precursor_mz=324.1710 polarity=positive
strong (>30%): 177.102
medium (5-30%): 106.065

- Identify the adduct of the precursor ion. [M+H]+
- Candidate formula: C19H21N3O2
- Key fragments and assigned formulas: 177.102 C10H13N2O+; 106.065 C7H8N+
- List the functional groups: lactam; urea; benzene ring
- Structure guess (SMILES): Cc1cc(C)cc(NC(=O)NC2CCN(c3ccccc3)C2=O)c1
- Substance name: 1-(3,5-DIMETHYLPHENYL)-3-(2-OXO-1-PHENYLPYRROLIDIN-3-YL)UREA
- Instrument: Orbitrap ID-X
- Energy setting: NCE 20
